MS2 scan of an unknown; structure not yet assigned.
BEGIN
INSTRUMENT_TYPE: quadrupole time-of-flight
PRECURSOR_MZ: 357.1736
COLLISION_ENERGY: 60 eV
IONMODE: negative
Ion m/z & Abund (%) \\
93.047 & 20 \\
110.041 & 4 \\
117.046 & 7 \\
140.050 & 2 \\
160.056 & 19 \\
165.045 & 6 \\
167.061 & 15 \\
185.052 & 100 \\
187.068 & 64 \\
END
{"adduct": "[M-H]-", "formula": "C19H23FN4O2", "groups": "amide, tertiary amine, aniline nitrogen, benzene ring, pyridine, morpholine, aryl fluoride", "smiles": "C(=O)(NCCCN1CCOCC1)c1cccnc1Nc1cccc(F)c1"}
